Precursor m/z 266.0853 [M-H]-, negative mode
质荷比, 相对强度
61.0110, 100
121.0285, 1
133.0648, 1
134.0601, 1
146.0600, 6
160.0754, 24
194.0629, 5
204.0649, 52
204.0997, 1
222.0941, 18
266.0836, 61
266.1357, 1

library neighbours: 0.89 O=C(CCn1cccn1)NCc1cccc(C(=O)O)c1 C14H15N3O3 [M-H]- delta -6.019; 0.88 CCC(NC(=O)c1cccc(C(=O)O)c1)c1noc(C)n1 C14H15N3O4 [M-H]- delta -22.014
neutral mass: 267.0929
formula: C13H17NO3S
fragments: 204.0649 C11H10NO3-; 160.0754 C10H10NO-; 61.0110 C2H5S-
smiles: CCSCCC(NC(=O)c1ccccc1)C(=O)O
instrument: Orbitrap ID-X
collision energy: 20% (normalized)
